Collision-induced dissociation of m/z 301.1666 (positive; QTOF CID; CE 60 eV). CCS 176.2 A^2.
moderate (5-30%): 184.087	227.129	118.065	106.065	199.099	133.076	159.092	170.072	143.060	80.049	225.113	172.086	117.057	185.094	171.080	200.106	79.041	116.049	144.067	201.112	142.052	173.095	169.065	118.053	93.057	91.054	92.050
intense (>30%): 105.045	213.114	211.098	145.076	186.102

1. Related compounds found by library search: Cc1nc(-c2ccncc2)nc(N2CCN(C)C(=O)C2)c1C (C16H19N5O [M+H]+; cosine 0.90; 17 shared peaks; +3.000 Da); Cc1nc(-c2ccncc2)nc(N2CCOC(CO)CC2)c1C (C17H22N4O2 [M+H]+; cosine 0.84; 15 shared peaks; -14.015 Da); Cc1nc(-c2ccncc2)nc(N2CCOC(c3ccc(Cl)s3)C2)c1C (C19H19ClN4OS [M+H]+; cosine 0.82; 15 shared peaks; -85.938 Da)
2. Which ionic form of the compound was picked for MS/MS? [M+H]+
3. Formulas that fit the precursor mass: C16H20N4O2 (+2.3 ppm), C13H24ClF3N2 (+4.4 ppm), C11H20F4N4O (+6.7 ppm), C15H24O6 (+6.8 ppm), C11H26FN2O4P (-7.0 ppm); 25 CHNOPSFCl formulas within 10 ppm
4. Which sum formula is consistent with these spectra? C16H20N4O2
5. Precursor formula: C16H21N4O2+
6. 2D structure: Cc1nc(-c2ccncc2)nc(N2CCC(O)C(O)C2)c1C
